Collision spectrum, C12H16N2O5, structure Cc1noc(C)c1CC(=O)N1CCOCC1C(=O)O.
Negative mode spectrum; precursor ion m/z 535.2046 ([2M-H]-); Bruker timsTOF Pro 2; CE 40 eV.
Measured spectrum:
MAJOR (over 30%): [130.0508	267.0969]
MODERATE (5 to 30%): [113.0248	154.0513]
MINOR (up to 5%): [69.0344	113.0220]
CCS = 224.1
